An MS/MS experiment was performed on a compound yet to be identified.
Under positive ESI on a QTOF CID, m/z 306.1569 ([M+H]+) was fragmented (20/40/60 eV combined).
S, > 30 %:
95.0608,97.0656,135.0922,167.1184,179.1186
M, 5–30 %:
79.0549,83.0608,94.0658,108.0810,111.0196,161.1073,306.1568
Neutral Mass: 305.1488
Precursor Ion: C14H20N5O3+
Fragments: 179.1186 C10H15N2O+, 167.1184 C9H15N2O+, 135.0922 C8H11N2+, 97.0656 C6H9O+, 95.0608 C5H7N2+
Formula: C14H19N5O3
Rdbe: 8
Groups: amide; pyrazole
Smiles: Cc1nonc1C(=O)NCC1CCCOC1c1cnn(C)c1
